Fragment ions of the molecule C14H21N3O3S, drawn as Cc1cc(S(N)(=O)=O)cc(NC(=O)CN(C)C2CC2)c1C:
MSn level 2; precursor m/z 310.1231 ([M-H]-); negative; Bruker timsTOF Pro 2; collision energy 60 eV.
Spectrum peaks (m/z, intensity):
63.9625 / 7.8
77.9658 / 12.8
78.9726 / 9.6
79.9813 / 100.0
118.0660 / 5.9
130.0617 / 4.3
145.0506 / 9.4
145.0536 / 5.3
145.0565 / 5.9
147.0590 / 3.5
158.0625 / 4.3
161.0721 / 56.2
175.0881 / 2.7
199.0586 / 3.9
225.0311 / 10.4
225.0363 / 30.1
225.0443 / 3.9
239.0505 / 37.7
239.0610 / 6.6
Ion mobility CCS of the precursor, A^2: 178.5
